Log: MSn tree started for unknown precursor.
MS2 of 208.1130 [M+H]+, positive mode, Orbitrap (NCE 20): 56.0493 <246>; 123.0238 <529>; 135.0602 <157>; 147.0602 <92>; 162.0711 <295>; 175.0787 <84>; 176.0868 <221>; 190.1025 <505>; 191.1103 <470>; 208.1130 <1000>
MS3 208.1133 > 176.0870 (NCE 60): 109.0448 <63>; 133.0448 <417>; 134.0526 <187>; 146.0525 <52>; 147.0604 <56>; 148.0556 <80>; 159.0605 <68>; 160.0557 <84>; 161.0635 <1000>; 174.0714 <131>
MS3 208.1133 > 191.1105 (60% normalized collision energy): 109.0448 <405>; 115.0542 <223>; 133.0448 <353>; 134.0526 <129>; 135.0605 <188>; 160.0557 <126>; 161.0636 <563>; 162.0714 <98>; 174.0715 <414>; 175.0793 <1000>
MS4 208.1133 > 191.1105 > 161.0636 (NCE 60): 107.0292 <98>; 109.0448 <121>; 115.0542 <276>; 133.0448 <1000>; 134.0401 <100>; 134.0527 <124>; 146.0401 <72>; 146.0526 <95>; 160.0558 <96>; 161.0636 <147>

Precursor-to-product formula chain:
C12H15FNO+ -(CH4O)-> C11H11FN+
C12H15FNO+ -(HO)-> C12H14FN+ -(C2H6)-> C10H8FN+
Formula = C12H14FNO
Smiles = CCC(=NO)C(C)=Cc1ccc(F)cc1
